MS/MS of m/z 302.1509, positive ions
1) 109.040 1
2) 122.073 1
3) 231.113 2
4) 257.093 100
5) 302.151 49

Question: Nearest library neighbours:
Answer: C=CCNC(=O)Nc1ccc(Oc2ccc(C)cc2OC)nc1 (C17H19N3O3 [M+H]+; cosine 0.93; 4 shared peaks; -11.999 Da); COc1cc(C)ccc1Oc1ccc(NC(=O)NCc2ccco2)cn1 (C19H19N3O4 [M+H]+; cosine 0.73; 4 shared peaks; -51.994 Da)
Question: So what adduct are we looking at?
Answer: [M+H]+
Question: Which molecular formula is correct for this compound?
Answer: C16H19N3O3
Question: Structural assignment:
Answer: CCNC(=O)Nc1ccc(Oc2ccc(C)cc2OC)nc1
Question: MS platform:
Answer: Bruker timsTOF Pro 2
Question: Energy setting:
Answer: 20 eV
Question: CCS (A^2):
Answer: 176.8
